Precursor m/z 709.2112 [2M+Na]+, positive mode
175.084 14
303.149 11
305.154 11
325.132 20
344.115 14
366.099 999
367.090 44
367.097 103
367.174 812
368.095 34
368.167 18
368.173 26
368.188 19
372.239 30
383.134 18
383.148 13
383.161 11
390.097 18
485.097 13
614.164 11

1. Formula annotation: C16H17N5O2S
2. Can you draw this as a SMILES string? COc1ccccc1CCNC(=O)c1sc(-c2nnc[nH]2)nc1C
3. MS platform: Bruker timsTOF Pro 2
4. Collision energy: 20/40/60 eV combined
5. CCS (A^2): 260.3
